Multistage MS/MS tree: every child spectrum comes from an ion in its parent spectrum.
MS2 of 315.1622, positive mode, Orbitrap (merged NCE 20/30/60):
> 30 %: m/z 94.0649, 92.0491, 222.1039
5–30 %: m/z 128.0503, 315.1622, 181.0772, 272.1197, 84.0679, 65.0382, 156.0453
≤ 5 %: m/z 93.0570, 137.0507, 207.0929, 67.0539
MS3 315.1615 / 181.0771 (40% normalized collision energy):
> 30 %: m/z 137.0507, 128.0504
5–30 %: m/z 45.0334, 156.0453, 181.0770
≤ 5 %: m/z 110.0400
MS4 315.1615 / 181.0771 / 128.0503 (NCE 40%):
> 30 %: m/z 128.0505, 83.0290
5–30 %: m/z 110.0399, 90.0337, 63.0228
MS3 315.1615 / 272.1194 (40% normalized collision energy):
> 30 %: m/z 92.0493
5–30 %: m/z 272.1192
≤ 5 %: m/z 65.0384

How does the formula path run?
C17H20FN4O+, minus C8H10N2 gives C9H10FN2O+
C17H20FN4O+, minus C2H5N gives C15H15FN3O+
State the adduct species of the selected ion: [M+H]+. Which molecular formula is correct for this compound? C17H19FN4O. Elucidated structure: Cc1nc(C(=O)N2CCN(Cc3cccnc3)CC2)ccc1F.
